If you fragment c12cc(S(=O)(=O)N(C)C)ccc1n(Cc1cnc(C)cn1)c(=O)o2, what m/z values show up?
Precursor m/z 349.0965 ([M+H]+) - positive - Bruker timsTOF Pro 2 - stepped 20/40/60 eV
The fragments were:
107.0606(100)  349.0976(98)  80.0495(34)  304.0385(14)  240.0772(9)  241.0837(4)  184.0878(3)  108.0112(3)  66.0340(3)  120.0446(3)  256.0720(2)  150.1028(2)
